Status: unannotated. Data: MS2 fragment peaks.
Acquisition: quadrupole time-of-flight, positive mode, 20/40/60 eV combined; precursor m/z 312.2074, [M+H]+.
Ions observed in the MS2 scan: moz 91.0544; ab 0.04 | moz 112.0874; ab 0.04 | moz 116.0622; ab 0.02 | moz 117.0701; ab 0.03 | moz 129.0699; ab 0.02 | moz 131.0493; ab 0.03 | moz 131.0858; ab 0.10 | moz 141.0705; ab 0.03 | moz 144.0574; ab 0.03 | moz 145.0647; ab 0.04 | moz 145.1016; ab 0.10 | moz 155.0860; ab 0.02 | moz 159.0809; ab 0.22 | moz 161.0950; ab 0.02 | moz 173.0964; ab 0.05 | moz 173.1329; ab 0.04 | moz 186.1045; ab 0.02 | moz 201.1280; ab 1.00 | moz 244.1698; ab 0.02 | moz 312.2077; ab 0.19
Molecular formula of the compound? C19H25N3O
Identify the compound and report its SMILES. c1cn(CCNC2CCCOc3cc4c(cc32)CCCC4)cn1
